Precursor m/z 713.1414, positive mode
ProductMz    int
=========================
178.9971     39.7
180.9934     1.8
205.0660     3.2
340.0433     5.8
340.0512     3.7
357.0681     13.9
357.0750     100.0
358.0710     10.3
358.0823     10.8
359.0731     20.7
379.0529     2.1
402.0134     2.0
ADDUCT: [2M+H]+
FORMULA: C15H17FN2O3S2
PRECURSOR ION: C30H35F2N4O6S4+
GROUPS: amide, sulfonamide, benzene ring, piperidine, thiophene, aryl fluoride
SMILES: Fc1cccc2sc(C(=O)N3CCCC(CS(N)(=O)=O)C3)cc12
INSTRUMENT: Bruker timsTOF Pro 2
COLLISION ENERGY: 40 eV
CCS: 244.9
